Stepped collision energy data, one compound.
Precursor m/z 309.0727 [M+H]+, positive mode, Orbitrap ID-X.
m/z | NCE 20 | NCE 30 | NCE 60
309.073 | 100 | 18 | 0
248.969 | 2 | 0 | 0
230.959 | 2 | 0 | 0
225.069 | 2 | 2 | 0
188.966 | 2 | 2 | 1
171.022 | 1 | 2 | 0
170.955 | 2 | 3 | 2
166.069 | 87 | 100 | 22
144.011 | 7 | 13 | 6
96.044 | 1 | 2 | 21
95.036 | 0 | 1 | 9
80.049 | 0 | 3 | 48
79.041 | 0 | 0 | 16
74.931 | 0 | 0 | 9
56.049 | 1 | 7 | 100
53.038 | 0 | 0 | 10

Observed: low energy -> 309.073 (C14H17N2O2S2+) base peak; high energy -> 56.049 (C3H6N+) base peak.
Q: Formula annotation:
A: C14H16N2O2S2
Q: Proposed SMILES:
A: c1cscc1C1CCN(S(=O)(=O)c2cccnc2)CC1
